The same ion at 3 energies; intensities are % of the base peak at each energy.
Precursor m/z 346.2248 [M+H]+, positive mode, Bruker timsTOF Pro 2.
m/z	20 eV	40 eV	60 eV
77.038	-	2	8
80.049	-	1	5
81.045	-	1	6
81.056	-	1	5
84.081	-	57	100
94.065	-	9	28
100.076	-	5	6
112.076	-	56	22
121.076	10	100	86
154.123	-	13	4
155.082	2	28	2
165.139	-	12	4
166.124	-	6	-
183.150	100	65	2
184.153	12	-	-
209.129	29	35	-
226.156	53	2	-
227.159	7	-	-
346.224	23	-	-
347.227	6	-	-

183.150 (C10H19N2O+) is most intense at low collision energy but is overtaken by 84.081 (C5H10N+) at high collision energy.
Chemical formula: C18H27N5O2. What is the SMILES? O=C(NCC1CC1)C1CCCN(C(=O)NC2CCCc3cn[nH]c32)C1.
